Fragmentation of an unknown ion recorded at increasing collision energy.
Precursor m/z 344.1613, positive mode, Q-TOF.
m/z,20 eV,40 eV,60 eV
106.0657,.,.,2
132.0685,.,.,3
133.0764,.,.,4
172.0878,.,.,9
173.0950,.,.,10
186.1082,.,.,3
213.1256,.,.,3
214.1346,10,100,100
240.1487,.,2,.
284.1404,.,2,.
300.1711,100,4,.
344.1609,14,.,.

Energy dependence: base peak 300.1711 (C17H22N3O2+) at low CE -> 214.1346 (C13H16N3+) at high CE.
1. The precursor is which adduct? [M+H]+
2. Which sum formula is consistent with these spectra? C18H21N3O4
3. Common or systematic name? 2-[(3-{5H,6H,7H,8H-imidazo[1,2-a]pyridin-2-yl}phenyl)carbamoyl]-2-methoxy-2-methylacetic acid
4. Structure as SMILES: C1CCCn2cc(-c3cccc(NC(=O)C(C)(OC)C(=O)O)c3)nc21
